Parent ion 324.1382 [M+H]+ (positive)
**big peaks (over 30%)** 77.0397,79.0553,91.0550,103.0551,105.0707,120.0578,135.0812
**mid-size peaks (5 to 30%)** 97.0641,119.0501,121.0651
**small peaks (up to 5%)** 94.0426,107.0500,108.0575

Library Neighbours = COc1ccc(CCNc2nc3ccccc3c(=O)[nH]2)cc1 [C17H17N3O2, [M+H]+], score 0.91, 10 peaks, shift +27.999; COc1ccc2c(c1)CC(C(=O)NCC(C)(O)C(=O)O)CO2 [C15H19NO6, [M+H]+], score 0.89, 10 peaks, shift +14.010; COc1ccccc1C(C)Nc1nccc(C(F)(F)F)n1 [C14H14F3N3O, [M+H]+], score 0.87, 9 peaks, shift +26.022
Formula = C15H21N3O3S
Fragments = 135.0812 C9H11O+; 105.0707 C8H9+; 103.0551 C8H7+; 79.0553 C6H7+; 77.0397 C6H5+
Diagnostic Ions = 121.0651 = methoxybenzyl, 107.0500 = hydroxybenzyl, 91.0550 = benzyl/tropylium, 77.0397 = phenyl
Smiles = CCCn1c(C)nnc1S(=O)(=O)CCc1ccc(OC)cc1
Instrument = Bruker timsTOF Pro 2
Collision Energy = 60 eV
Ccs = 166.8
